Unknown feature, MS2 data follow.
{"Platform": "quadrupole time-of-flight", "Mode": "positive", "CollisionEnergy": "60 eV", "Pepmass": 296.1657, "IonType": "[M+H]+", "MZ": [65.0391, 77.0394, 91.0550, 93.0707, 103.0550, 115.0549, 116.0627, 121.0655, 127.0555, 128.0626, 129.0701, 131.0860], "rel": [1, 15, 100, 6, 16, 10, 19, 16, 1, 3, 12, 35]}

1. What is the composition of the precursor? C19H22NO2+
2. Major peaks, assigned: 131.0860 C10H11+, 129.0701 C10H9+, 121.0655 C8H9O+, 116.0627 C9H8+, 115.0549 C9H7+, 103.0550 C8H7+, 91.0550 C7H7+, 77.0394 C6H5+
3. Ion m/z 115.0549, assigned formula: C9H7+
4. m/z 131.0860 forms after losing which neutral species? C9H11NO2
5. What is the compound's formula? C19H21NO2
6. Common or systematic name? 2-(3-hydroxyphenyl)-N-(1,2,3,4-tetrahydronaphthalen-1-yl)propanamide
7. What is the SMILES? C1(NC(=O)C(C)c2cccc(O)c2)CCCc2ccccc21
